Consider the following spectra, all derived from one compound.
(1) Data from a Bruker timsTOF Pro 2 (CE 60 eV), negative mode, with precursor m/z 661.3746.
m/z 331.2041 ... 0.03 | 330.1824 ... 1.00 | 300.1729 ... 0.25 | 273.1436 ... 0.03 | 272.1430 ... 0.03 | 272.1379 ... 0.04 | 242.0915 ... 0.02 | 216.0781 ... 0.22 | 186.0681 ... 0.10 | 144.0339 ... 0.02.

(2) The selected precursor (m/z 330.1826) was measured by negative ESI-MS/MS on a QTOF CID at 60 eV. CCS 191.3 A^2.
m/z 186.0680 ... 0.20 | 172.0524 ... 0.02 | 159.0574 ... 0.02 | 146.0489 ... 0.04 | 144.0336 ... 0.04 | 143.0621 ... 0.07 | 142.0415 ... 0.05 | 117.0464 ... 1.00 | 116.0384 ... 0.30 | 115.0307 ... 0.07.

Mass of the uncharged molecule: 331.1909 from 661.3746 as [2M-H]-; 331.1899 from 330.1826 as [M-H]-.
Which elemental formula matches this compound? C18H25N3O3. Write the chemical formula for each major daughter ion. from the [2M-H]- precursor, 330.1824 C18H24N3O3-, 300.1729 C17H22N3O2-, 216.0781 C11H10N3O2-, 186.0681 C10H8N3O-. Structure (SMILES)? CCC1(CC)C(NC(=O)c2ccc3[nH]c(CO)nc3c2)CC1OC. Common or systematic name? N-(2,2-diethyl-3-methoxycyclobutyl)-2-(hydroxymethyl)-1H-1,3-benzodiazole-5-carboxamide.
